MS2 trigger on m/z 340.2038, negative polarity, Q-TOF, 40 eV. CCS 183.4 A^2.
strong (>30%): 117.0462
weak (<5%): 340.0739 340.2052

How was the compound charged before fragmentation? [M-H]-
Formula: C20H27N3O2
Which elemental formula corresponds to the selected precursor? C20H26N3O2-
What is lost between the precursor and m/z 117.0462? C13H21NO2
How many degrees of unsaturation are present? 9
Q: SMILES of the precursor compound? N#Cc1ccccc1NC(=O)CCN1CC(O)CC1C1CCCCC1
